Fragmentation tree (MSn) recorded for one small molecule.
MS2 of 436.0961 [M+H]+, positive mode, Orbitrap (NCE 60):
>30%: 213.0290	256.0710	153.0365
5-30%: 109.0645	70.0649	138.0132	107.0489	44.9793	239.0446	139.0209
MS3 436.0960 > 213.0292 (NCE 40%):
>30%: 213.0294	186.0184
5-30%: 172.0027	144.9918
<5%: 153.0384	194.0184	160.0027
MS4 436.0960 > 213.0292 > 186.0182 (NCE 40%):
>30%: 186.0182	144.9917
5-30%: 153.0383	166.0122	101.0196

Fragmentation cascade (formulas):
C20H20F2N3O2S2+ -(C11H13NO2S)-> C9H7F2N2S+ -(CHN)-> C8H6F2NS+
Q: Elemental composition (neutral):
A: C20H19F2N3O2S2
Q: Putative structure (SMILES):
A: C(Sc1ccc(OC)cc1)C(=O)N1CCN(c2nc3c(F)cc(F)cc3s2)CC1
